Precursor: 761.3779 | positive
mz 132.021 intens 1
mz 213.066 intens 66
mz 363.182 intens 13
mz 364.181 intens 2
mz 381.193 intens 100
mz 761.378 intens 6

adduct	[2M+H]+
formula	C21H24N4O3
precursor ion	C42H49N8O6+
fragments	381.193 C21H25N4O3+, 363.182 C21H23N4O2+, 213.066 C12H9N2O2+
smiles	O=C1CC(C2CCCCN2C(=O)c2ccc(-c3nc(C4CC4)no3)cc2)CN1
instrument	Bruker timsTOF Pro 2
collision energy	stepped 20/40/60 eV
ccs	286.5
